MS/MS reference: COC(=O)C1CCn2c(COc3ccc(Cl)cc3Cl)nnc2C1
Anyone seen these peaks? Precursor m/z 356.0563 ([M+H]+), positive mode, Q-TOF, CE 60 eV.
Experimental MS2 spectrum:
- big peaks, >30%: 136.087
- mid-size peaks, 5-30%: 134.072; 180.077; 194.093
- small peaks, <5%: 78.034; 95.061; 162.066; 195.100
